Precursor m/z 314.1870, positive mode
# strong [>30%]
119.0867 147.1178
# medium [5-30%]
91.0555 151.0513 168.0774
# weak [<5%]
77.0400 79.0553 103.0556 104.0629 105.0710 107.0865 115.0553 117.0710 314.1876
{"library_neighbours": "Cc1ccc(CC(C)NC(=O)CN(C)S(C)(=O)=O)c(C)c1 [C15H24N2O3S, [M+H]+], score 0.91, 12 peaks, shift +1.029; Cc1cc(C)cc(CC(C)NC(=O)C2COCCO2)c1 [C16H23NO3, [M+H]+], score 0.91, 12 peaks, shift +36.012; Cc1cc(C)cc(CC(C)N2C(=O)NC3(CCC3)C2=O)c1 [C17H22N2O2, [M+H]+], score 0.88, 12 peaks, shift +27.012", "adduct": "[M+H]+", "candidate_formulas": "C11H23N9S (0.0 ppm), C10H25ClFN7O (+1.3 ppm), C18H23N3O2 (+2.2 ppm), C15H27ClF3N (+4.2 ppm), C13H24ClN7 (+5.0 ppm); 25 CHNOPSFCl formulas within 10 ppm", "formula": "C18H23N3O2", "fragments": "168.0774 C7H10N3O2+; 151.0513 C7H7N2O2+; 147.1178 C11H15+; 119.0867 C9H11+; 91.0555 C7H7+", "smiles": "c1(C)cc(C)ccc1CC(C)NC(=O)c1c(C)c(C)n[nH]c1=O", "instrument": "Bruker timsTOF Pro 2", "collision_energy": "20/40/60 eV combined", "ccs": "171.8"}
